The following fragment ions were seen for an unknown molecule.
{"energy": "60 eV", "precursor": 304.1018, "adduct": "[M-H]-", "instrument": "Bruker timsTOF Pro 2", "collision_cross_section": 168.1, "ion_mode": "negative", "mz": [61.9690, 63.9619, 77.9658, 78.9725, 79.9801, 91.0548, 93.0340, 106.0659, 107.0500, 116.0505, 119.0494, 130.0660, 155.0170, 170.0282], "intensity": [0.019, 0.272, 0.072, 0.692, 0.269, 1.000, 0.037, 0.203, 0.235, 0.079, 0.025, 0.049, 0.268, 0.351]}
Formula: C16H19NO3S
Smiles: Cc1ccccc1S(=O)(=O)NC(CO)Cc1ccccc1
